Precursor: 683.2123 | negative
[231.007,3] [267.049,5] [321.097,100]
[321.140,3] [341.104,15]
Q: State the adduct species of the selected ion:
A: [2M-H]-
Q: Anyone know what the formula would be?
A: C15H14F4N4O
Q: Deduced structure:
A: O=C(c1cc(C(F)(F)F)ccc1F)N1CCCCC1c1nc[nH]n1
Q: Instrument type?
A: Bruker timsTOF Pro 2
Q: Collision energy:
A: 20/40/60 eV combined
Q: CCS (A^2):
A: 235.9
